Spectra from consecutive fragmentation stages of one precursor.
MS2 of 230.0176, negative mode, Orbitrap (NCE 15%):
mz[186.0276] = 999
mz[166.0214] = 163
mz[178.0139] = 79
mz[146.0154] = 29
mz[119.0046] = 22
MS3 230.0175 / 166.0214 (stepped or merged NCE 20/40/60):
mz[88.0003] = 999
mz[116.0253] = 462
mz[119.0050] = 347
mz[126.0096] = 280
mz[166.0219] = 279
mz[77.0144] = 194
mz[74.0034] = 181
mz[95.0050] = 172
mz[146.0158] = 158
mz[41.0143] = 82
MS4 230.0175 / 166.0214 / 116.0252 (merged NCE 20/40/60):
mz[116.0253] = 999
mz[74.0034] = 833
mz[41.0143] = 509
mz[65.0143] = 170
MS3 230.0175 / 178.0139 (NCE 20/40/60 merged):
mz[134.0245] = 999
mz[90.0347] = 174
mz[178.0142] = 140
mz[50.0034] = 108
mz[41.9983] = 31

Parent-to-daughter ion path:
C8H3F3N3O2-, minus CHFO2 gives C7H2F2N3-, minus CF2 gives C6H2N3-
1. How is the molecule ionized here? [M-H]-
2. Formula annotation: C8H4F3N3O2
3. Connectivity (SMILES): FC(F)(F)c1cccn2c(C(=O)O)nnc12
